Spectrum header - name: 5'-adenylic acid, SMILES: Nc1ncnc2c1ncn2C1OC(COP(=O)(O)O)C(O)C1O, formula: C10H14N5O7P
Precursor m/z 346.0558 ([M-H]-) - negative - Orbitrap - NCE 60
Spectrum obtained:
[MZ=78.9590|INT=1000  MZ=134.0474|INT=226  MZ=96.9697|INT=187  MZ=107.0364|INT=27]
